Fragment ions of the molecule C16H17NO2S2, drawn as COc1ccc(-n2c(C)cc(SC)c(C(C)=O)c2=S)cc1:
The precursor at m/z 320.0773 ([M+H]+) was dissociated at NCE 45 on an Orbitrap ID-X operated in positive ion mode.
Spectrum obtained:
tall, > 30 %: [287.0434, 212.0198, 302.0668, 320.0772, 286.0356]
medium, 5–30 %: [278.0668, 230.0635, 259.0482]
